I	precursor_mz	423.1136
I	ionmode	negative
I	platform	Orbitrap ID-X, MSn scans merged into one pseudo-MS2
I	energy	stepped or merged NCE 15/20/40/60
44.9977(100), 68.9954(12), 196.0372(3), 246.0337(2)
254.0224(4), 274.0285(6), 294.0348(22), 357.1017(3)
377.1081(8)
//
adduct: [M+HCOO]-
formula: C17H16F6N2O
smiles: OC(c1cc(C(F)(F)F)nc2c(C(F)(F)F)cccc12)C1CCCCN1
name: mefloquine
